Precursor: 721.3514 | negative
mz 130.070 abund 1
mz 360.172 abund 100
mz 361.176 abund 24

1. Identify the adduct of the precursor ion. [2M-H]-
2. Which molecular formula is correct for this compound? C22H23N3O2
3. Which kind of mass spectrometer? Bruker timsTOF Pro 2
4. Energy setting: 40 eV
5. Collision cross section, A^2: 260.0
